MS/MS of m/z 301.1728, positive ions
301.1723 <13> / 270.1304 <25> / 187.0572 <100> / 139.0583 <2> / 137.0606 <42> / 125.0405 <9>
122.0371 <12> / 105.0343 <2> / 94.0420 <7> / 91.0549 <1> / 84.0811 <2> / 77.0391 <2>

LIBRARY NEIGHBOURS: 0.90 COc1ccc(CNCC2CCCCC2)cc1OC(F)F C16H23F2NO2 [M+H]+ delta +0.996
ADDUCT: [M+H]+
FORMULA: C15H22F2N2O2
GROUPS: methoxy; secondary amine; tertiary amine; benzene ring; pyrrolidine
SMILES: c1c(CN2CCCC2CNC)ccc(OC)c1OC(F)F
NAME: [(1-{[3-(difluoromethoxy)-4-methoxyphenyl]methyl}pyrrolidin-2-yl)methyl](methyl)amine
INSTRUMENT: Bruker timsTOF Pro 2
COLLISION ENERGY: 20/40/60 eV combined
CCS: 165.8
